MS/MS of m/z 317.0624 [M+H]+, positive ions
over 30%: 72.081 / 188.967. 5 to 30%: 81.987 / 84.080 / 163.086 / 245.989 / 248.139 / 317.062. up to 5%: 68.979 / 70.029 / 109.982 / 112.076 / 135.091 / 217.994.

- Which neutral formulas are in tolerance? C12H16N2O4S2 (-0.1 ppm), C10H16ClF2N2O3P (-1.2 ppm), C14H15Cl2FN2O (+1.8 ppm), C13H15ClFN2O2P (+2.4 ppm), C14H17ClO4S (+4.8 ppm); 36 CHNOPSFCl formulas within 5 ppm
- Best-fit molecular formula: C12H16N2O4S2
- Identify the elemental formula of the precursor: C12H17N2O4S2+
- Present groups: amide; sulfone; pyrrolidine; thiophene
- Enter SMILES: CS(=O)(=O)c1cc(C(=O)NCC(=O)N2CCCC2)cs1
- Structure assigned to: 5-methanesulfonyl-N-[2-oxo-2-(pyrrolidin-1-yl)ethyl]thiophene-3-carboxamide
- Instrument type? Orbitrap ID-X, MSn scans merged into one pseudo-MS2
- Which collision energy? NCE 15/20/40/60 merged
